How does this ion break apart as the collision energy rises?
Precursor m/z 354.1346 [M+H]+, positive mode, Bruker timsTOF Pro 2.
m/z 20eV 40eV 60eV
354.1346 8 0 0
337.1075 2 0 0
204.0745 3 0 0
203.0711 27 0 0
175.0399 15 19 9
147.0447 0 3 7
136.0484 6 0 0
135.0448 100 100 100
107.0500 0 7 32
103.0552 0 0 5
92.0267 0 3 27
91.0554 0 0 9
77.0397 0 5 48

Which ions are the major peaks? 203.0711 C12H11O3+; 175.0399 C10H7O3+; 135.0448 C8H7O2+; 107.0500 C7H7O+; 92.0267 C6H4O+; 77.0397 C6H5+
Elemental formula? C20H19NO5
So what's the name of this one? ethyl 3-{[(4-methoxyphenyl)formamido]methyl}-1-benzofuran-2-carboxylate
Suggested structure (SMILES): C(=O)(NCc1c(C(=O)OCC)oc2ccccc12)c1ccc(OC)cc1
